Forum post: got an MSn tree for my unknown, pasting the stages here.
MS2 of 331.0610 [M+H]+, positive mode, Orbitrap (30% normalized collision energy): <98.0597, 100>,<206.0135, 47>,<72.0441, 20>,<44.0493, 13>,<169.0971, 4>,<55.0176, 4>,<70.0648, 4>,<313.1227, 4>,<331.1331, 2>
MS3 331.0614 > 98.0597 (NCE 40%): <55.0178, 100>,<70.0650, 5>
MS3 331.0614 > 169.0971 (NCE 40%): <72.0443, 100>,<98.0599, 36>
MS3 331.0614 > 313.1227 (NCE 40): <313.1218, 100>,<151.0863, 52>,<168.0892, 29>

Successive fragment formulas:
C14H17Cl2N2O3+ -(C9H9Cl2NO2)-> C5H8NO+
C14H17Cl2N2O3+ -(C6H4Cl2O)-> C8H13N2O2+
Which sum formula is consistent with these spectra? C14H16Cl2N2O3. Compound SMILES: O=C1CCCC(C(=O)NCCOc2cccc(Cl)c2Cl)N1.
